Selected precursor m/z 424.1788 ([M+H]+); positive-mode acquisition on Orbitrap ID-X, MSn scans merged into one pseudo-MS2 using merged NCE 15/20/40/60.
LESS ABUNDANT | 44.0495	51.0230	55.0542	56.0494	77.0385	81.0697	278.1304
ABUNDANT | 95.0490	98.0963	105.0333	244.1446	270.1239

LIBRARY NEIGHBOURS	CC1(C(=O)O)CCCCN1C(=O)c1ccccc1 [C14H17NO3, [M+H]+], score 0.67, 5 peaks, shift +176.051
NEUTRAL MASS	423.1707
FORMULA	C22H22FN5O3
PRECURSOR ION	C22H23FN5O3+
FRAGMENTS	270.1239 C15H16N3O2+, 105.0333 C7H5O+, 98.0963 C6H12N+
DIAGNOSTIC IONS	105.0333 = benzoyl; 77.0385 = phenyl
SMILES	NC(=O)c1cc(NC(=O)N2CCCCCC2c2noc(-c3ccccc3)n2)ccc1F
